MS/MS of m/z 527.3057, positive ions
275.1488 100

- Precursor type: [2M+Na]+
- Identify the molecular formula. C12H20N4O2
- Label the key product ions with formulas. 275.1488 C12H20N4NaO2+
- Instrument: Bruker timsTOF Pro 2
- CE: 60 eV
- Collision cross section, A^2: 214.3
